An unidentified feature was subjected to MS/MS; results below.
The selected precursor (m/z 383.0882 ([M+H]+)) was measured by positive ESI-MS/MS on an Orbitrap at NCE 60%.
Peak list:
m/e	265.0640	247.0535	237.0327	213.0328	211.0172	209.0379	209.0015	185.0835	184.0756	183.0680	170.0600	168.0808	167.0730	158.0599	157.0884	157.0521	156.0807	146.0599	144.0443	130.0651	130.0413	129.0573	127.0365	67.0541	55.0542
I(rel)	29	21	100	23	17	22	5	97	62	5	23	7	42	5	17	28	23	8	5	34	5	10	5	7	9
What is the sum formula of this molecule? C14H17F3N2O5S
Notes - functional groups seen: carboxylic acid, aniline nitrogen, sulfonamide, benzene ring, piperidine, trifluoromethyl
Structural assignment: NS(=O)(=O)c1ccc(N2CCCC(OCC(F)(F)F)C2)c(C(=O)O)c1
